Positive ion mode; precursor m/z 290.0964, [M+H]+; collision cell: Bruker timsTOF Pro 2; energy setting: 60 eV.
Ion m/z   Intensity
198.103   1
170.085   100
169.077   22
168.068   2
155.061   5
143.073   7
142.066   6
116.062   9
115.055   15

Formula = C14H15N3O2S
Smiles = O=S1(=O)CCCN1Cc1cccc(-c2cncnc2)c1
